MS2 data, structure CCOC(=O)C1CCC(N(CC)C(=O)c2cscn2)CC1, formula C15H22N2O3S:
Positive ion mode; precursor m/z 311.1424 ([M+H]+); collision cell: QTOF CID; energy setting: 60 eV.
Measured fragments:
over 30%: [81.070 / 111.986]
5 to 30%: [79.055 / 83.991 / 111.002]
up to 5%: [77.039]
